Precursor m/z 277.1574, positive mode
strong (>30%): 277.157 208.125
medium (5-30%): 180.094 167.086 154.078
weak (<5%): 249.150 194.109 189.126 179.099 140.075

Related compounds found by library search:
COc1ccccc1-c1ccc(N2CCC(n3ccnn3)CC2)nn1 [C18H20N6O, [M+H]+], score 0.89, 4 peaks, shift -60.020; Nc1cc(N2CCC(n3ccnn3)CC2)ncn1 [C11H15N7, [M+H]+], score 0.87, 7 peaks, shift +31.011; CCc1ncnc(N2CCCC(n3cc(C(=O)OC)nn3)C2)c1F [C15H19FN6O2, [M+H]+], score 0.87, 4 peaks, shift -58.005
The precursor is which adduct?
[M+H]+
What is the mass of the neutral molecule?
276.1499
Candidate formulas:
C13H17FN6 (+0.9 ppm), C7H19F3N6O2 (-7.4 ppm), C15H20N2O3 (+9.9 ppm); 14 CHNOPSFCl formulas within 10 ppm
Which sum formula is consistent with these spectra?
C13H17FN6
Which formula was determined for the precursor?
C13H18FN6+
Functional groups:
piperidine, pyrimidine, aryl fluoride
Annotation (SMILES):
CCc1ncnc(N2CCC(n3ccnn3)CC2)c1F
Compound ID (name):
4-ethyl-5-fluoro-6-[4-(1H-1,2,3-triazol-1-yl)piperidin-1-yl]pyrimidine
Instrument:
Bruker timsTOF Pro 2
Energy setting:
20 eV
Collision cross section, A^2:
155.6
